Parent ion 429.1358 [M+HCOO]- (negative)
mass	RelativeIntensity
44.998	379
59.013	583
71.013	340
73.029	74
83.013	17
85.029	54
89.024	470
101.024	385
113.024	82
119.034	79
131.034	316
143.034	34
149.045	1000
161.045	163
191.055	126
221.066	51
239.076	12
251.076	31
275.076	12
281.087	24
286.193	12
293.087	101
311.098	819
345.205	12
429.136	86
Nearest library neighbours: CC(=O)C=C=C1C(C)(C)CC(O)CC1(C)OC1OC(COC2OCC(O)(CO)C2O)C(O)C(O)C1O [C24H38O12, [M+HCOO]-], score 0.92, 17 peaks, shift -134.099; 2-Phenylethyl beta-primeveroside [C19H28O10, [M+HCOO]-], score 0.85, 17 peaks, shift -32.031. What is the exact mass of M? 384.1380. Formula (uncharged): C13H24N2O11. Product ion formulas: 311.098 C11H19O10-; 149.045 C5H9O5-; 131.034 C5H7O4-; 101.024 C4H5O3-; 89.024 C3H5O3-; 71.013 C3H3O2-; 59.013 C2H3O2-; 44.998 CHO2-. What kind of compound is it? Organic oxygen compounds > Organooxygen compounds. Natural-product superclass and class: Alkaloids; Pseudoalkaloids; Azo and Azoxy alkaloids. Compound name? Macrozamin. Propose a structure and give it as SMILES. C[N+]([O-])=NCOC1OC(COC2OCC(O)C(O)C2O)C(O)C(O)C1O. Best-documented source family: Zamiaceae. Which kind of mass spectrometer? Orbitrap ID-X. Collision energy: NCE 15/20/60 merged.
